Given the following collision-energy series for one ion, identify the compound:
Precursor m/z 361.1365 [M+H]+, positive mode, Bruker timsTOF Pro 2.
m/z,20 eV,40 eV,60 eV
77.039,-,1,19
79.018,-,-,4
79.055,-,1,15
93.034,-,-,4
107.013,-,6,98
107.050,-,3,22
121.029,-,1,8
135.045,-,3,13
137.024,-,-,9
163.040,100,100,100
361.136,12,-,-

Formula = C19H18F2N2O3
Smiles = C1COc2c(cccc2C(=O)N2CCN(c3cc(F)ccc3F)CC2)O1
